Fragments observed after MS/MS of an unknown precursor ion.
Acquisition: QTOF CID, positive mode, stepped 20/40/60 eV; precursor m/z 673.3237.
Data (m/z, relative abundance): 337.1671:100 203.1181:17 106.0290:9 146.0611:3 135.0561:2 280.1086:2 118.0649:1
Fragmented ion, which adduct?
[2M+H]+
Neutral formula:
C19H20N4O2
Candidate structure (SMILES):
O=C(NCC1CC(=O)N(C2CC2)C1c1cccnc1)c1cccnc1
